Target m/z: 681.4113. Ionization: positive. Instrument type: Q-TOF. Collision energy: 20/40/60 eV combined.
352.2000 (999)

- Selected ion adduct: [2M+Na]+
- So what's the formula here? C19H27N3O2
- Exercise: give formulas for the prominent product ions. 352.2000 C19H27N3NaO2+
